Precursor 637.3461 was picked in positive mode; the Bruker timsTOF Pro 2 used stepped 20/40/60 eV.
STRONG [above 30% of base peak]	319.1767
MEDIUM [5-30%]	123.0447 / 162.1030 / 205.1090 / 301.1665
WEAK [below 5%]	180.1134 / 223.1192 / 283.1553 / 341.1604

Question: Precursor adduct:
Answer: [2M+H]+
Question: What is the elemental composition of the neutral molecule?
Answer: C16H22N4O3
Question: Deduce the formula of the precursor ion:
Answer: C32H45N8O6+
Question: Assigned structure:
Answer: Cc1cc(C(=O)NCC2CC(c3nncn3C)CC2O)oc1C
Question: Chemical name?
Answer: N-{[(1R,2R,4S)-2-hydroxy-4-(4-methyl-4H-1,2,4-triazol-3-yl)cyclopentyl]methyl}-4,5-dimethylfuran-2-carboxamide
